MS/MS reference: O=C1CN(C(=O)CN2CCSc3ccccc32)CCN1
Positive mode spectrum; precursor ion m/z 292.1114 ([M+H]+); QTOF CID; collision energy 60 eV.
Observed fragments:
masses = [77.0386,109.0114,118.0660,130.0662,136.0220,149.0297,151.0463,164.0537]
heights = [0.039,0.326,0.024,0.096,1.000,0.053,0.021,0.048]
CCS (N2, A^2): 169.1
